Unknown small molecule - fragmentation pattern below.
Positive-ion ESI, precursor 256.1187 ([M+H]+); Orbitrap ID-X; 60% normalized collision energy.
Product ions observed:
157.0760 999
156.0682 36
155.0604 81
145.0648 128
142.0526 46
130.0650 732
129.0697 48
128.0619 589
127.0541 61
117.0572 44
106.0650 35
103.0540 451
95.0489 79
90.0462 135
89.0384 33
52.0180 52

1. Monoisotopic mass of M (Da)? 255.1120
2. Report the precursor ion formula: C13H14N5O+
3. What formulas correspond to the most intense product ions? 157.0760 C10H9N2+; 156.0682 C10H8N2+; 155.0604 C10H7N2+; 142.0526 C9H6N2+; 90.0462 C7H6+; 89.0384 C7H5+; 52.0180 C3H2N+
4. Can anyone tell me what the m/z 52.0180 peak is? C3H2N+
5. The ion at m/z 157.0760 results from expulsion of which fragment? C3H5N3O
6. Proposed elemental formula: C13H13N5O
7. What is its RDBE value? 10
8. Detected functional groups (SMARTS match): alcohol, benzene ring, pyrazole
9. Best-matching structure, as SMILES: OCc1cn(Cc2ccc(-n3cccn3)cc2)nn1
